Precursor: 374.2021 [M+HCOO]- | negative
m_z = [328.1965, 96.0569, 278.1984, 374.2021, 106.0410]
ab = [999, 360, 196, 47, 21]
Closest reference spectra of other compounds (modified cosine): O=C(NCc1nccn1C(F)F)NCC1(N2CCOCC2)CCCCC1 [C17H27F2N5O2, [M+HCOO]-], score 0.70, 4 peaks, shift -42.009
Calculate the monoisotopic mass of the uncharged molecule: 329.2027
Write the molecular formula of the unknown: C15H25F2N5O
Identify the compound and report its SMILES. FC(F)n1ccnc1CNC(=O)NCC1N(C)CCCC1(C)C
MS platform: Bruker timsTOF Pro 2
CE: 20/40/60 eV combined
Collision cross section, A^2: 189.1
